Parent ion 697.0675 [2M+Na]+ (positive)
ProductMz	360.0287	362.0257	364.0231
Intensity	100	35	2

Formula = C12H16ClNO6S
Instrument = Bruker timsTOF Pro 2
Collision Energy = 20 eV
Ccs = 256.5
